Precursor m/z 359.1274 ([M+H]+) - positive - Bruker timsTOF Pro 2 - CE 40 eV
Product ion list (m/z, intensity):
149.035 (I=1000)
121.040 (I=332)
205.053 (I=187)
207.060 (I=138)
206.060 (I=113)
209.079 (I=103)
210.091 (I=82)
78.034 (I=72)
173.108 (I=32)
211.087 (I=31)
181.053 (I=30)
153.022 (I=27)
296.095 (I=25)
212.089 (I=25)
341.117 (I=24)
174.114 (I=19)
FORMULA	C18H19ClN4O2
NAME	N5-[5-chloro-2-(piperidin-1-yl)phenyl]pyridine-2,5-dicarboxamide
SMILES	O=C(Nc1cc(Cl)ccc1N1CCCCC1)c1ccc(C(N)=O)nc1
